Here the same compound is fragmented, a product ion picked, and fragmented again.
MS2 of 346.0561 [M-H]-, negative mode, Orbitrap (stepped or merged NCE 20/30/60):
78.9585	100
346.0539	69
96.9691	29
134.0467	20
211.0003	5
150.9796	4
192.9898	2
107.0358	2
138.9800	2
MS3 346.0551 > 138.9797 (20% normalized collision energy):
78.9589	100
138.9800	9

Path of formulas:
C10H13N5O7P- -(C8H9N5O2)-> C2H4O5P-
Neutral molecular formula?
C10H14N5O7P
State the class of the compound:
Purine ribonucleotides
What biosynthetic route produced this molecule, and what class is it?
Carbohydrates / Nucleosides / Purine nucleos(t)ides
Annotated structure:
OC1C(COP(=O)(O)O)OC(n2cnc3c(N)ncnc32)C1O
Structure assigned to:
5'-adenylic acid
Taxa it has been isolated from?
Homo sapiens, Caenorhabditis elegans and others
